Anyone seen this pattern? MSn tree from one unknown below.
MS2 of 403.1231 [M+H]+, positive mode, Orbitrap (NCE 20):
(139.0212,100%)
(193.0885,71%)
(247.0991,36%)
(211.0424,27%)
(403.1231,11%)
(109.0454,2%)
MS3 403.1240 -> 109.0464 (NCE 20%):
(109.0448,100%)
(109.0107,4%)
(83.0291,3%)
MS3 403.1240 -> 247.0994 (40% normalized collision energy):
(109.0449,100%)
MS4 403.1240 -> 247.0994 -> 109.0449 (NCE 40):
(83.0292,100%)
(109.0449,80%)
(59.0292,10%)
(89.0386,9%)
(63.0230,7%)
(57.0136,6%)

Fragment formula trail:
C19H20FN4O3S+ -(C7H8O2S)-> C12H12FN4O+ -(C5H6N4O)-> C7H6F+
Question: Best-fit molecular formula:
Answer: C19H19FN4O3S
Question: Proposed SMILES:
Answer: c1c(F)cccc1Cn1cnc(NC(=O)CCS(=O)(=O)c2ccc(C)cc2)n1
